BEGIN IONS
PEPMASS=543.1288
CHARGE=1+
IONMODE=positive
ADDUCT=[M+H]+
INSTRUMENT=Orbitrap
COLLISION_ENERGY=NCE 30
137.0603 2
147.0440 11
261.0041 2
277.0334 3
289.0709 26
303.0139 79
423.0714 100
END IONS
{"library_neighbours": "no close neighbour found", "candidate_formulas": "C30H22O10 (+0.4 ppm), C14H26Cl2F2N8O8 (-0.6 ppm), C30H21F2N2O4P (+1.5 ppm), C22H25F6N2O3PS (-2.3 ppm), C24H31O8PS2 (+3.2 ppm); 338 CHNOPSFCl formulas within 5 ppm", "formula": "C30H22O10", "rdbe": "20", "np_class": "Shikimates and Phenylpropanoids / Flavonoids", "smiles": "c1(O)ccc(C2CC(=O)c3c(O)cc(O)c(-c4c(O)cc5c(c4O)C(=O)CC(c4ccc(O)cc4)O5)c3O2)cc1", "name": "Rhusflavone"}
